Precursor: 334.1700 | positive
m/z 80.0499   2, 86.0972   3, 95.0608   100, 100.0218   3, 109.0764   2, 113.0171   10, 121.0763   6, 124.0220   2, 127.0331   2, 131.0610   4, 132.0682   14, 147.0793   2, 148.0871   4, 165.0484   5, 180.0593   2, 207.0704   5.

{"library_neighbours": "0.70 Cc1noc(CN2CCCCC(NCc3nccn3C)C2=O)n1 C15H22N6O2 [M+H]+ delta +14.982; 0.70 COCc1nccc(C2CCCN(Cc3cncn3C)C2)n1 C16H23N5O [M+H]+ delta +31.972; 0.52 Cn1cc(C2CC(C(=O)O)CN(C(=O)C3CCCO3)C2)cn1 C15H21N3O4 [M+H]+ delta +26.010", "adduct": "[M+H]+", "candidate_formulas": "C8H25ClFN9S (+0.3 ppm), C16H23N5OS (+1.2 ppm), C14H25FN3O3P (+2.9 ppm), C21H20FN3 (-4.2 ppm), C11H23F4N5S (+5.1 ppm); 34 CHNOPSFCl formulas within 10 ppm", "formula": "C16H23N5OS", "groups": "amide; tertiary amine; piperidine; pyrazole; thiazole", "smiles": "Cn1cc(CCC(=O)Nc2nc(CN3CCCCC3)cs2)cn1", "instrument": "Bruker timsTOF Pro 2", "collision_energy": "60 eV", "ccs": "172.9"}
